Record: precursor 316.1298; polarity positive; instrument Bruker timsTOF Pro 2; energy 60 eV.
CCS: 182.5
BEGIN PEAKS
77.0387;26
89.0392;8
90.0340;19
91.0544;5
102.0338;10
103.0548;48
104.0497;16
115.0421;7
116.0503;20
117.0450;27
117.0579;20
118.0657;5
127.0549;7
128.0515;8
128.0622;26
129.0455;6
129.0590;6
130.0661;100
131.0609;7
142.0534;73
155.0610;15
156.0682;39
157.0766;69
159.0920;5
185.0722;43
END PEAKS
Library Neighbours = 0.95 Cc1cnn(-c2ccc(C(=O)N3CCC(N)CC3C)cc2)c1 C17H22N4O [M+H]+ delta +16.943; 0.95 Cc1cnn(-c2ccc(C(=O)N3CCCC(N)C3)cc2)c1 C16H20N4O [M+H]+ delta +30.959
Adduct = [M+H]+
Formula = C16H17N3O4
Fragments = 157.0766 C10H9N2+; 142.0534 C9H6N2+; 130.0661 C9H8N+
Groups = carboxylic acid; amide; benzene ring; morpholine; pyrazole
Smiles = Cc1cnn(-c2ccc(C(=O)N3CCOCC3C(=O)O)cc2)c1
